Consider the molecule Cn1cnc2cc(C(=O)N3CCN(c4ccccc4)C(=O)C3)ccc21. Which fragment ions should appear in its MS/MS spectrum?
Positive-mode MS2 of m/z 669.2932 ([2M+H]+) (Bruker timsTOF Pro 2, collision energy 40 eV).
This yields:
159.056|21 = C9H7N2O+
335.151|100 = C19H19N4O2+
Collision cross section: 252.6
